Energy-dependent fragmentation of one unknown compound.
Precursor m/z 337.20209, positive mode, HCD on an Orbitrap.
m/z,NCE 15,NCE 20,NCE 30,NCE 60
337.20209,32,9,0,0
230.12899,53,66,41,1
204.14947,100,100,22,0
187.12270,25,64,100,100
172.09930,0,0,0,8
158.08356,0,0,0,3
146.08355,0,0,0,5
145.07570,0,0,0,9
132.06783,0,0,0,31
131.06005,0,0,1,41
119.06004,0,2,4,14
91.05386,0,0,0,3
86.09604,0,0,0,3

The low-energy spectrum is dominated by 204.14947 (C12H18N3+), the high-energy spectrum by 187.12270 (C12H15N2+).
{"adduct": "[M+H]+", "fragments": "230.12899 C13H16N3O+, 204.14947 C12H18N3+, 187.12270 C12H15N2+, 132.06783 C8H8N2+, 131.06005 C8H7N2+, 119.06004 C7H7N2+", "formula": "C20H24N4O", "smiles": "CCC(C)C(NC(=O)NCc1ccccc1)c1nc2ccccc2[nH]1"}
